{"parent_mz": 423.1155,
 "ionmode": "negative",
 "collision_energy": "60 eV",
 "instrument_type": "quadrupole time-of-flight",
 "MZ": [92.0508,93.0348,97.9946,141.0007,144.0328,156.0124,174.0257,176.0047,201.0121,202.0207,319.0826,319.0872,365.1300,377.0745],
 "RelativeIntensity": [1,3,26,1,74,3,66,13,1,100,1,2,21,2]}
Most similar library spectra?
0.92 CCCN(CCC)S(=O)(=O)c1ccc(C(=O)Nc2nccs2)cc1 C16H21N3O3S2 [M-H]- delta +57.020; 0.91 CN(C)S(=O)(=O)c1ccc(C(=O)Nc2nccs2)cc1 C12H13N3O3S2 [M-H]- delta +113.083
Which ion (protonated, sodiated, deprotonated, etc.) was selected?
[M-H]-
Based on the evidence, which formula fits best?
C18H24N4O4S2
Determine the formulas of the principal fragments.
156.0124 C6H6NO2S-; 97.9946 C3H2N2S-
Candidate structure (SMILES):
CCC(CO)N1CCN(S(=O)(=O)c2ccc(C(=O)Nc3nccs3)cc2)CC1
Can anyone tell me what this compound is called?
4-{[4-(1-hydroxybutan-2-yl)piperazin-1-yl]sulfonyl}-N-(1,3-thiazol-2-yl)benzamide
